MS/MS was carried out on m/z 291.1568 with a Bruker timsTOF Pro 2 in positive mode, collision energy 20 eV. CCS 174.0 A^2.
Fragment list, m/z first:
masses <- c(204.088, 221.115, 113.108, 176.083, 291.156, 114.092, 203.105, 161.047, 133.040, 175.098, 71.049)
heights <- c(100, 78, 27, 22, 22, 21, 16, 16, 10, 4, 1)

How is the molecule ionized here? [M+H]+
Proposed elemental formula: C13H18N6O2
Suggested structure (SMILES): n1nn(C)c2ncc(C(=O)NCCNC(=O)C(C)C)cc12
Which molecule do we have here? 2-methyl-N-[2-({3-methyl-3H-[1,2,3]triazolo[4,5-b]pyridin-6-yl}formamido)ethyl]propanamide
